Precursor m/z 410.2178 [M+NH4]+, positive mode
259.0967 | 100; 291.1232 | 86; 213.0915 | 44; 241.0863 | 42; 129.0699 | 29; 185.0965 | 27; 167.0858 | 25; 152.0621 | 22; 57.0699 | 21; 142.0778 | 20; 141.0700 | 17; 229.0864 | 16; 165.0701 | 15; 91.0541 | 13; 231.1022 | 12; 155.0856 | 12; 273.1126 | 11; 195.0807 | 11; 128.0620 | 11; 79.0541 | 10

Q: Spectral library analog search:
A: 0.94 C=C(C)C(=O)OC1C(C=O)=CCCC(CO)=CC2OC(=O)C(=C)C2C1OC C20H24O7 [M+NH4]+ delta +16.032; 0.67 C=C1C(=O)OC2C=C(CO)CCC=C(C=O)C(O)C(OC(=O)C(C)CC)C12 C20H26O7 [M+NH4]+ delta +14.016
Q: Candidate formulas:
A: C17H24F4N4O2 (+1.1 ppm), C21H28O7 (+1.2 ppm), C18H29FO8 (-1.7 ppm), C11H26F2N6O7 (+2.2 ppm), C16H30Cl2N6O (-4.7 ppm); 47 CHNOPSFCl formulas within 5 ppm
Q: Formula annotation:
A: C21H28O7
Q: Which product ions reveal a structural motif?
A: 57.0699 = butyl cation
Q: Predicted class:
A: Terpene lactones
Q: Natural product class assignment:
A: Terpenoids / Sesquiterpenoids
Q: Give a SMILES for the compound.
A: C=C1C(=O)OC2C=C(CO)CCC=C(C=O)C(OC)C(OC(=O)C(C)CC)C12
Q: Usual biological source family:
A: Asteraceae
Q: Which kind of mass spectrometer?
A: Orbitrap ID-X
Q: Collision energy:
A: stepped or merged NCE 15/20/60
